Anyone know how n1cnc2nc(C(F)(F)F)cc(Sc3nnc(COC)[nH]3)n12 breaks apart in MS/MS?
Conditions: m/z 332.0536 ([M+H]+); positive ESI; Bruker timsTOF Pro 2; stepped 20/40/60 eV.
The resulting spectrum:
83.990 157
91.054 53
98.060 211
116.070 170
161.020 71
177.981 268
188.031 176
189.038 118
204.992 85
213.039 75
214.990 64
229.045 53
232.003 999
233.999 63
272.022 180
332.054 731
